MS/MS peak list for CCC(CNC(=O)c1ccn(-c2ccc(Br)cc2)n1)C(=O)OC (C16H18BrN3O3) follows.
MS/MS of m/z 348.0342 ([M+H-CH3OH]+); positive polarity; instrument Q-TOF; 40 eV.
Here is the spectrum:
mass=83.050, height=0.122; mass=115.042, height=0.021; mass=142.053, height=0.114; mass=170.046, height=0.026; mass=248.965, height=1.000; mass=249.959, height=0.046
Collision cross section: 175.9
